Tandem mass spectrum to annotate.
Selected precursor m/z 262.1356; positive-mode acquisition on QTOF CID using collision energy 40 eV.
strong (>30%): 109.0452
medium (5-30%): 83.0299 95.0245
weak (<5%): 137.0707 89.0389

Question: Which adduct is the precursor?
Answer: [M+H]+
Question: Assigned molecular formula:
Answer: C14H16FN3O
Question: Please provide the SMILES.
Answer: CC(C)n1cc(C(=O)NCc2ccc(F)cc2)cn1
